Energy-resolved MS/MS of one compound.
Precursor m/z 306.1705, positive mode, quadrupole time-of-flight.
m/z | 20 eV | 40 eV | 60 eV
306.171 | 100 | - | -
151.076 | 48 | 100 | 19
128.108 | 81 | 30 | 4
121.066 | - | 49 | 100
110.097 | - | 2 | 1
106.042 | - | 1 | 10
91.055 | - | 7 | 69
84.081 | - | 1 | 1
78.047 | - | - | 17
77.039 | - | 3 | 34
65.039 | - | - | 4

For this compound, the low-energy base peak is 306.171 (C17H24NO4+) and the high-energy base peak is 121.066 (C8H9O+).
Q: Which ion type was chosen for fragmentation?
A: [M+H]+
Q: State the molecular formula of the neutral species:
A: C17H23NO4
Q: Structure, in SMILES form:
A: COc1ccc(CC(=O)N2CCOC3CCCC32)c(OC)c1
